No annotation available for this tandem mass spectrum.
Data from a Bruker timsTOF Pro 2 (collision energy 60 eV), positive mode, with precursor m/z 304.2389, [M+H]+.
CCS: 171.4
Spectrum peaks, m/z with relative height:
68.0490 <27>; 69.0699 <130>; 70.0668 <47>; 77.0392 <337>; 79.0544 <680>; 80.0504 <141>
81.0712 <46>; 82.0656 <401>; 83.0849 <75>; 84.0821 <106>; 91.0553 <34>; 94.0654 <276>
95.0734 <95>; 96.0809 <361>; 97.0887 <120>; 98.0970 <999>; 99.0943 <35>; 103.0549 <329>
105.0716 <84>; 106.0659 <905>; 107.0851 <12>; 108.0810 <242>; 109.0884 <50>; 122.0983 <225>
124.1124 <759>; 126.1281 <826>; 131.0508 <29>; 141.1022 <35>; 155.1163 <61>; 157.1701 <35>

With [M+H]+ as the ion type, we get M = 304.2389 - 1.0073 = 303.2316.
Mass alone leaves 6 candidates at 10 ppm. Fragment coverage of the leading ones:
C18H29N3O +1.9 ppm, 95%
C15H30FN3O2 -1.9 ppm, 61%
C16H34NO2P -3.6 ppm, 53%
C11H26FN9 +6.9 ppm, 73%
C15H33N3OS -9.3 ppm, 54%
Peak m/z 131.0508 is consistent with C9H7O+, a subformula of C18H29N3O but not of C11H26FN9.
Top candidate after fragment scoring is C18H29N3O at +1.9 ppm with RDBE 6.
Assign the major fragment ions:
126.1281 C8H16N+, loss of C10H14N2O
124.1124 C8H14N+, loss of C10H16N2O
106.0659 C7H8N+, loss of C11H22N2O
103.0549 C8H7+, loss of C10H23N3O
98.0970 C6H12N+, loss of C12H18N2O
96.0809 C6H10N+, loss of C12H20N2O
82.0656 C5H8N+, loss of C13H22N2O
79.0544 C6H7+, loss of C12H23N3O
77.0392 C6H5+, loss of C12H25N3O; phenyl
Q: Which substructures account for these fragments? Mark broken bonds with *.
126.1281 *C1CCN(CC)CC1C
124.1124 *C1CCN(CC)CC1C
106.0659 *C(N)c1ccccc1
103.0549 *CC(*)c1ccccc1
Correct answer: CCN1CCC(N(C)C(=O)CC(N)c2ccccc2)C(C)C1 with formula C18H29N3O
